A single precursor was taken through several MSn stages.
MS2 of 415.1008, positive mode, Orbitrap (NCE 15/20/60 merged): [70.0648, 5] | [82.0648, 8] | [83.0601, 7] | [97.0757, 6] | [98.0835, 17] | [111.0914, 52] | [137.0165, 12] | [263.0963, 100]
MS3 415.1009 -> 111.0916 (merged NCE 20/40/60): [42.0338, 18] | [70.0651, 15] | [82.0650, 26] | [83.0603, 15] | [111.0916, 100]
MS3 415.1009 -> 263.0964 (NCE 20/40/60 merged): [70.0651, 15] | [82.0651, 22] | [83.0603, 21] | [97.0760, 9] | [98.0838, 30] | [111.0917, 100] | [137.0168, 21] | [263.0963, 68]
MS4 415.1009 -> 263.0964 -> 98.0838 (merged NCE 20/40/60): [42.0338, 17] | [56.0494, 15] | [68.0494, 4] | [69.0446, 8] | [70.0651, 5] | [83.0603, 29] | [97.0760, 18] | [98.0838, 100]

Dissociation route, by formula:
C18H19N6O2S2+ -(C12H8N4O2S2)-> C6H11N2+
C18H19N6O2S2+ -(C6H4N2OS)-> C12H15N4OS+ -(C7H5N2OS)-> C5H10N2+
Q: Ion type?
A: [M+H]+
Q: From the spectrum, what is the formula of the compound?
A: C18H18N6O2S2
Q: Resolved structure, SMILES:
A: s1ccc(-c2noc(CN3CCN(Cc4nc(-c5ccsc5)no4)CC3)n2)c1
